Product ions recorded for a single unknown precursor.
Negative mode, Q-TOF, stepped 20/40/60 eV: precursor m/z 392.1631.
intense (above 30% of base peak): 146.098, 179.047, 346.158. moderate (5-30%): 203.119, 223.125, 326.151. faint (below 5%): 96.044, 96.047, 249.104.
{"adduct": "[M+HCOO]-", "precursor_ion": "C19H23FN3O5-", "neutral_losses": "CH2O2 (formic acid from the adduct) to 346.158", "formula": "C18H22FN3O3", "rdbe": "9", "name": "N-[2-(2-fluorophenyl)-2-methylpropyl]-2-({[(furan-2-yl)methyl]carbamoyl}amino)acetamide", "smiles": "CC(C)(CNC(=O)CNC(=O)NCc1ccco1)c1ccccc1F"}
